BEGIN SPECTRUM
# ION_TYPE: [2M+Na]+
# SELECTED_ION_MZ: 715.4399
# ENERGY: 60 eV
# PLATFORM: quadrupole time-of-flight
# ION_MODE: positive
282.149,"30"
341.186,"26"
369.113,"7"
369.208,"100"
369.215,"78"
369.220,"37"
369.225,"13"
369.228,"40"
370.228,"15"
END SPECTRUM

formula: C20H30N2O3
groups: amide, methoxy, tertiary amine, benzene ring, morpholine
smiles: c1cc(OC)ccc1C(C)(C)CNC(=O)C1(N2CCOCC2)CCC1
